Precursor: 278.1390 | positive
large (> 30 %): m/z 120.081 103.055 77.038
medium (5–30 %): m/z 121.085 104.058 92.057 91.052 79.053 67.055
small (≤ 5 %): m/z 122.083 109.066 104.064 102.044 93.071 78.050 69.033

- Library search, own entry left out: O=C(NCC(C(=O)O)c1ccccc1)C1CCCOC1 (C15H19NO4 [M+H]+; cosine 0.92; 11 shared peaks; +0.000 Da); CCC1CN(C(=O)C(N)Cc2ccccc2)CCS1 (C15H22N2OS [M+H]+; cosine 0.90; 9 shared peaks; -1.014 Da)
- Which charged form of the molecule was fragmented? [M+H]+
- Neutral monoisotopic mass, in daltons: 277.1314
- Candidate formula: C15H19NO4
- Determine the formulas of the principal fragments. 120.081 C8H10N+; 103.055 C8H7+; 79.053 C6H7+; 77.038 C6H5+; 67.055 C5H7+
- Anything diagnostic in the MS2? 120.081 = phenylalanine immonium, 77.038 = phenyl
- Functional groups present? carboxylic acid; amide; benzene ring
- Structure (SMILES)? O=C(NC(Cc1ccccc1)C(=O)O)C1CCOCC1
- Which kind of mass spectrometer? Bruker timsTOF Pro 2
- Which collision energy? 60 eV
- CCS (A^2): 160.4
